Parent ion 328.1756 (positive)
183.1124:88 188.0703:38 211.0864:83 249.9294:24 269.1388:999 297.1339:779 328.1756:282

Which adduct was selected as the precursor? [M+H]+
Candidate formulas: C12H22ClN9 (-1.1 ppm), C17H21N5O2 (-3.7 ppm), C9H23ClFN9O (-4.6 ppm), C17H26FNO2S (+4.6 ppm); 15 CHNOPSFCl formulas within 5 ppm
Composition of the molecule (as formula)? C17H21N5O2
Characteristic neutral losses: CH5N (methylamine) to 297.1339
Notes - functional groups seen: amide, benzene ring, piperidine
Structural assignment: CNC(=O)C1CCCCN1C(=O)Cn1cnc(-c2ccccc2)n1
Instrument: Orbitrap ID-X
Collision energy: NCE 15%
